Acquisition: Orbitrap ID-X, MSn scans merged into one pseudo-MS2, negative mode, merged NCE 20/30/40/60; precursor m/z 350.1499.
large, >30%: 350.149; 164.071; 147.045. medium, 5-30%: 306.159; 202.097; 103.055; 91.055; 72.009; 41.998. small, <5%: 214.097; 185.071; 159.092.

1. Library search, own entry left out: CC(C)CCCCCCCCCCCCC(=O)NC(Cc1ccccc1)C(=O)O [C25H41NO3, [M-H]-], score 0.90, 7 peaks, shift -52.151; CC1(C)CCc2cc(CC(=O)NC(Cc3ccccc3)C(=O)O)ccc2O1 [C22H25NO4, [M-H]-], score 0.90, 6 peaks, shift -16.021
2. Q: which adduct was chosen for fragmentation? [M-H]-
3. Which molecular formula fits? C20H21N3O3
4. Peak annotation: 164.071 C9H10NO2-, 147.045 C9H7O2-, 72.009 C2H2NO2-
5. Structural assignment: Cn1cnc2cc(CCC(=O)NC(Cc3ccccc3)C(=O)O)ccc21
